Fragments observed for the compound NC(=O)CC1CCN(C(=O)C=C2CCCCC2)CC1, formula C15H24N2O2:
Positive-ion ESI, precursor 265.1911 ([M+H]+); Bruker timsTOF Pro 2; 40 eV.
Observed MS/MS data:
[67.0543, 204] C5H7+; [77.0386, 89] C6H5+; [79.0538, 214] C6H7+; [81.0334, 205] C5H5O+; [81.0700, 245] C6H9+; [82.0650, 772] C5H8N+; [83.0492, 119] C5H7O+; [84.0808, 108] C5H10N+; [93.0702, 109] C7H9+; [95.0857, 742] C7H11+; [105.0704, 44] C8H9+; [109.0649, 81] C7H9O+; [123.0808, 983] C8H11O+; [126.0918, 999] C7H12NO+; [143.1179, 372] C7H15N2O+; [152.0716, 79] C8H10NO2+
CCS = 164.7
